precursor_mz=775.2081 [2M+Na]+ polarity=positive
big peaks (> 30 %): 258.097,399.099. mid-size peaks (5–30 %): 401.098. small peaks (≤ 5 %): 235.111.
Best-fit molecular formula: C18H20N2O5S
Which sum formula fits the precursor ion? C36H40N4NaO10S2+
Proposed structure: C1(NC(=O)c2ccc(CS(=O)(=O)c3ccccc3)o2)CCCC1C(N)=O
Instrument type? Bruker timsTOF Pro 2
Which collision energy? 60 eV
Collision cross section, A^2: 262.6
